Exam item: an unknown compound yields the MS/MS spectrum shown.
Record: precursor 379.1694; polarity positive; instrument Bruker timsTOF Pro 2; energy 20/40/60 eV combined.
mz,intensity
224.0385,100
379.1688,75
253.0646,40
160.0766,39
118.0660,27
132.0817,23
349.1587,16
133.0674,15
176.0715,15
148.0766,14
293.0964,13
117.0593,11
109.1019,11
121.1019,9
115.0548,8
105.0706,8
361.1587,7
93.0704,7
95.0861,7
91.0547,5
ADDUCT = [M+H]+
NEUTRAL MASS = 378.1613
PRECURSOR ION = C19H27N2O4S+
FRAGMENTS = 349.1587 C18H25N2O3S+, 224.0385 C10H10NO3S+, 160.0766 C10H10NO+, 132.0817 C9H10N+, 118.0660 C8H8N+
FORMULA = C19H26N2O4S
GROUPS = lactam, sulfonamide, benzene ring, pyrrolidine
SMILES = O=C1CCCc2cc(S(=O)(=O)N3CCCC3C3CCOCC3)ccc2N1
